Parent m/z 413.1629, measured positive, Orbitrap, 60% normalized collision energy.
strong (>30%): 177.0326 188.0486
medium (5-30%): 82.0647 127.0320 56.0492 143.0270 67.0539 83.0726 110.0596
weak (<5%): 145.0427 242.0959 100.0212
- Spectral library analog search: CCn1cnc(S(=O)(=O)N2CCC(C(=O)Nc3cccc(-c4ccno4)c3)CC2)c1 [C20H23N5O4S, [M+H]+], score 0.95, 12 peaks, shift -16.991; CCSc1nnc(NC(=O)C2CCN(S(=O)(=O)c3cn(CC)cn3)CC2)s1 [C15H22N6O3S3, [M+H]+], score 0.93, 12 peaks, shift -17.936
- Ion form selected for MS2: [M+H]+
- Which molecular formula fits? C21H24N4O3S
- Fragment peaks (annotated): 188.0486 C6H10N3O2S+, 82.0647 C5H8N+, 56.0492 C3H6N+
- SMILES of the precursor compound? CCn1cnc(S(=O)(=O)N2CCC(C(=O)Nc3cccc4ccccc34)CC2)c1
- Known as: 1-[(1-ETHYL-1H-IMIDAZOL-4-YL)SULFONYL]-N-(NAPHTHALEN-1-YL)PIPERIDINE-4-CARBOXAMIDE
